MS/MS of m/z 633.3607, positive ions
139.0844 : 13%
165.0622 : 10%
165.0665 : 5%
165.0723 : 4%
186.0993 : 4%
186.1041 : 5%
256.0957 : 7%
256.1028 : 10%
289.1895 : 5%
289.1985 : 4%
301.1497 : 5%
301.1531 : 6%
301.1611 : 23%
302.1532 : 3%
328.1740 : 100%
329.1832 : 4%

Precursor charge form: [2M+Na]+. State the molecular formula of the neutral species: C15H23N5O2. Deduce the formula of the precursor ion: C30H46N10NaO4+. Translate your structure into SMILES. CCNC(=O)C(C)NC(=O)Nc1cc(C#N)cn1C(C)(C)C. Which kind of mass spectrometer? Bruker timsTOF Pro 2. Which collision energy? 40 eV. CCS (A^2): 243.9.
